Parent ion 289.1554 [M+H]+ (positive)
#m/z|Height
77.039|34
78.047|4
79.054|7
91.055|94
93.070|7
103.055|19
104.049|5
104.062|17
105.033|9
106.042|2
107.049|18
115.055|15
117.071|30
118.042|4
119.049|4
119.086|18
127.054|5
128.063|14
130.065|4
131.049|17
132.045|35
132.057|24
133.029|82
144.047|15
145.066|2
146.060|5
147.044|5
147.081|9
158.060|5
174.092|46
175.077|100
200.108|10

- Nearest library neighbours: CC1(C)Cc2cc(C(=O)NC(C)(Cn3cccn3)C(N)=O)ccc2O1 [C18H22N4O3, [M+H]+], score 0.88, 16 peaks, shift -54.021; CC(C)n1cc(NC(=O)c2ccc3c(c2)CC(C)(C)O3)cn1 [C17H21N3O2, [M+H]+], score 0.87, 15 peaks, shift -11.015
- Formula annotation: C16H20N2O3
- Structure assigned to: N-(1-acetylazetidin-3-yl)-2,2-dimethyl-2,3-dihydro-1-benzofuran-5-carboxamide
- Annotation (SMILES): O=C(C)N1CC(NC(=O)c2ccc3c(c2)CC(C)(C)O3)C1
- Instrument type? Bruker timsTOF Pro 2
- Which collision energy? 60 eV
- Collision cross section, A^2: 169.8
